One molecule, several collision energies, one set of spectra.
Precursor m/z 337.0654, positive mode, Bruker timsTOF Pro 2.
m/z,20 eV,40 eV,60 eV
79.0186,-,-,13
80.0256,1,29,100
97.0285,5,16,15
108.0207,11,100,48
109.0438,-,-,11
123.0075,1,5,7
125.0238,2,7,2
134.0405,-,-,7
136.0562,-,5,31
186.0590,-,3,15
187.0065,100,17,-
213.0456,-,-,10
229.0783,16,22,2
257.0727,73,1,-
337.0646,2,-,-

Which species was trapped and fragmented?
[M+H]+
Deduce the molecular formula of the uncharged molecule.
C15H13FN2O4S
Give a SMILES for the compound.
Cc1ccc(-c2noc(-c3ccc(CS(C)(=O)=O)o3)n2)cc1F
